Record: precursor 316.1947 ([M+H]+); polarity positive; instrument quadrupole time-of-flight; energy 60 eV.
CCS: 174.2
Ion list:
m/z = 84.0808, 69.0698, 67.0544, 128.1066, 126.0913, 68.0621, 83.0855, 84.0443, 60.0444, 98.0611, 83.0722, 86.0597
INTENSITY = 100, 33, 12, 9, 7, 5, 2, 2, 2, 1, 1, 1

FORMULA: C16H29NO3S
SMILES: CC(C)(C)S(=O)(=O)CC(=O)N(C1CCCC1)C1CCCC1
